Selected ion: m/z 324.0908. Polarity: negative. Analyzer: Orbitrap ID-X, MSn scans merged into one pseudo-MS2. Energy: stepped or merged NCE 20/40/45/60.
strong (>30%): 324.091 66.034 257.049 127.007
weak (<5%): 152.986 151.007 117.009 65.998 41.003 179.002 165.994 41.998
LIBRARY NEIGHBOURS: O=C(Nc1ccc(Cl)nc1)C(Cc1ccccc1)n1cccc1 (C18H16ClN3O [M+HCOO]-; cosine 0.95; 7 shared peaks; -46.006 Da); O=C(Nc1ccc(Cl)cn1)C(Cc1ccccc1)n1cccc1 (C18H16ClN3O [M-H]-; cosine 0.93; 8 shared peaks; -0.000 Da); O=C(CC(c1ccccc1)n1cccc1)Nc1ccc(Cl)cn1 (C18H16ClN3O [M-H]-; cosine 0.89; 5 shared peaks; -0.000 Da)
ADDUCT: [M-H]-
NEUTRAL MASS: 325.0982
FORMULA: C18H16ClN3O
RDBE: 12
NAME: EiM08-39230
SMILES: O=C(CC(c1ccccc1)n1cccc1)Nc1ccc(Cl)nc1
